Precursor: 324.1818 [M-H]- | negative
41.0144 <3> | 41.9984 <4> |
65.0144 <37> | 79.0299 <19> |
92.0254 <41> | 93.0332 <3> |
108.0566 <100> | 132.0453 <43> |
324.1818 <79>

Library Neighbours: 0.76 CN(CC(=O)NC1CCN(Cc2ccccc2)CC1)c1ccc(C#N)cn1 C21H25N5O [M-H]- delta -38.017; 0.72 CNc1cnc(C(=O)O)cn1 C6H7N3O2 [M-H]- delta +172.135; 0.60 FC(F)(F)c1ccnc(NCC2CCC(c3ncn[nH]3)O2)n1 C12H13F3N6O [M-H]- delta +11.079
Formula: C18H23N5O
Precursor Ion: C18H22N5O-
Rdbe: 10
Smiles: Cc1ccccc1NC(=O)N1CCC(N(C)c2ccncn2)CC1
Instrument: Orbitrap ID-X, MSn scans merged into one pseudo-MS2
Collision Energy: stepped or merged NCE 20/40/45/60
